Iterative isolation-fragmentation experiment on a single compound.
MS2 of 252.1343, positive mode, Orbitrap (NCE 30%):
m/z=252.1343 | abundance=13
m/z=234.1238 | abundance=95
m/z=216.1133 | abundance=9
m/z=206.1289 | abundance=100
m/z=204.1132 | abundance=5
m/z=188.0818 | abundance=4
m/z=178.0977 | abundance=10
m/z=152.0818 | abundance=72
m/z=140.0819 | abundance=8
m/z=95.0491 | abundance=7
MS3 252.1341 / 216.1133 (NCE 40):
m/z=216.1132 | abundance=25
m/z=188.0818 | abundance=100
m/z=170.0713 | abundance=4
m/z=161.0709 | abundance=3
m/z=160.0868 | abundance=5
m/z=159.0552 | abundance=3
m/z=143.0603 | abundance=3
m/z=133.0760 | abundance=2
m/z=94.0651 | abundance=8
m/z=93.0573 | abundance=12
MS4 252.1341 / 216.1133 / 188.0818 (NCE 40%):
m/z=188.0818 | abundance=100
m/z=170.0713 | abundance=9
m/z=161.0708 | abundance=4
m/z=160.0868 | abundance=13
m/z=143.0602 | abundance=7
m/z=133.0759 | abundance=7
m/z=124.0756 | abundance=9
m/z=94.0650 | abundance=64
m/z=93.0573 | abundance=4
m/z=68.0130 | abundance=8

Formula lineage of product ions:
C12H18N3O3+, minus H4O2 gives C12H14N3O+, minus C2H4 gives C10H10N3O+
Give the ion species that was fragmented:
[M+H]+
What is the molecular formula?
C12H17N3O3
Enter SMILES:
CCn1ccnc(N2CCC(C(=O)O)CC2)c1=O
